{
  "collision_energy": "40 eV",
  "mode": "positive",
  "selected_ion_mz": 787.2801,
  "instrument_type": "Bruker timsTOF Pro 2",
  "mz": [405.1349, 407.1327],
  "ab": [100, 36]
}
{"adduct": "[2M+Na]+", "formula": "C22H23ClN2O2", "precursor_ion": "C44H46Cl2N4NaO4+"}
